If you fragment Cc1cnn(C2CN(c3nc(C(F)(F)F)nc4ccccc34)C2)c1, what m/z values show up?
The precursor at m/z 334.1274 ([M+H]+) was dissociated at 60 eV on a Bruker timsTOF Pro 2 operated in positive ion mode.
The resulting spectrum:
**> 30 %** 129.0457 140.0503 167.0611 212.0626
**5–30 %** 78.0157 102.0347 115.0549 128.0500 141.0494 152.0314 154.0418 155.0611 165.0455 182.0721 185.0522 192.0499 204.0382 205.0531 231.0612 232.0684
